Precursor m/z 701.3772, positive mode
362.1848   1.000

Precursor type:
[2M+Na]+
What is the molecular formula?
C20H25N3O2
Which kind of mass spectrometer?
Bruker timsTOF Pro 2
Which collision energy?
40 eV
Collision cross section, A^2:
267.7
